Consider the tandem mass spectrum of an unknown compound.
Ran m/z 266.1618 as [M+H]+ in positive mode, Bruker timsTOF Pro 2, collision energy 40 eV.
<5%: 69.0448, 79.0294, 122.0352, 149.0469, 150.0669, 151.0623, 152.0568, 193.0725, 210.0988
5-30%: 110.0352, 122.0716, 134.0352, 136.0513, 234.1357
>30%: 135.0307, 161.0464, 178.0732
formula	C12H19N5O2
smiles	C(C(C)C)N(CCOC)c1nc(=O)c2cn[nH]c2[nH]1
